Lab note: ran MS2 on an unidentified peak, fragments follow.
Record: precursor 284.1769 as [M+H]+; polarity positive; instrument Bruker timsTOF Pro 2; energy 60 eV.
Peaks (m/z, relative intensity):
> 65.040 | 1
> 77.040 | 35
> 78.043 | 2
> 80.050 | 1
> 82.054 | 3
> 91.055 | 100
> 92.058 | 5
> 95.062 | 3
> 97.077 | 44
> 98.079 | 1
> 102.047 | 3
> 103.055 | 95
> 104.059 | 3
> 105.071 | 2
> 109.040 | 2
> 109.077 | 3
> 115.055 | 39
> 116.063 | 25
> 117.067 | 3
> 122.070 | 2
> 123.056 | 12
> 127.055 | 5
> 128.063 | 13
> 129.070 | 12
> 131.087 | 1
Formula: C17H21N3O
Groups: amide; benzene ring; pyrazole
Smiles: Cc1cnn(C)c1C(=O)N(C)CC1(c2ccccc2)CC1
